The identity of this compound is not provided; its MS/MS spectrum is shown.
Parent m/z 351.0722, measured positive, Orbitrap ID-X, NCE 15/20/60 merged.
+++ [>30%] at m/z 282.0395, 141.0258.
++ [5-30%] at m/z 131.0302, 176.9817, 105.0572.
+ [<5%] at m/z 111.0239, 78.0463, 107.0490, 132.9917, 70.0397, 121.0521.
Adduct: [M+H]+
Precursor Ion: C15H13F2N4O2S+
Fragments: 282.0395 C13H10F2NO2S+, 176.9817 C6H3F2O2S+
Formula: C15H12F2N4O2S
Rdbe: 11
Groups: aniline nitrogen; sulfonamide; benzene ring; aryl fluoride
Smiles: O=S(=O)(Nc1ccc(Cn2cncn2)cc1)c1cc(F)cc(F)c1
Name: 3,5-DIFLUORO-N-{4-[(1H-1,2,4-TRIAZOL-1-YL)METHYL]PHENYL}BENZENE-1-SULFONAMIDE
